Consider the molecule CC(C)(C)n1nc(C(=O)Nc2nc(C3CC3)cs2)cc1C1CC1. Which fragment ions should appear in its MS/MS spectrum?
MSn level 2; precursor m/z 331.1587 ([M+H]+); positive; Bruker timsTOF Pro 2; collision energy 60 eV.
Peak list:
major (30-100%) | 77.039 135.056 [C7H7N2O+] 141.049 [C6H9N2S+]
moderate (5-30%) | 82.066 113.018 [C4H5N2S+]
minor (0-5%) | 80.050 97.011 99.027
